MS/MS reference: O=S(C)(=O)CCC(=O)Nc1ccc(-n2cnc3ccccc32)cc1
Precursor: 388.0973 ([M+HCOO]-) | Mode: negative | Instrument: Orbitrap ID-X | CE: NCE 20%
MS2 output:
strong (>30%): 342.092
medium (5-30%): 132.996 78.985
weak (<5%): 262.098
